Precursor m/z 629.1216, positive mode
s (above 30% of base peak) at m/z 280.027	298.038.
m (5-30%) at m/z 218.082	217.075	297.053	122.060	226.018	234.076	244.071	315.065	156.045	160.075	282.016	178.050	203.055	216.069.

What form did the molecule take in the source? [2M+H]+. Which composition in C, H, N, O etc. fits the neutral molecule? C12H14N2O6S. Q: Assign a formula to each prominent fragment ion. 315.065 C12H15N2O6S+; 298.038 C12H12NO6S+; 234.076 C12H12NO4+; 226.018 C9H8NO4S+; 218.082 C12H12NO3+; 160.075 C10H10NO+; 156.045 C10H6NO+; 122.060 C7H8NO+. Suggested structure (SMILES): COc1ccc(S(N)(=O)=O)cc1NC(=O)C1CC1C(=O)O. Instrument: Bruker timsTOF Pro 2. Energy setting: 40 eV. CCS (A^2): 232.9.
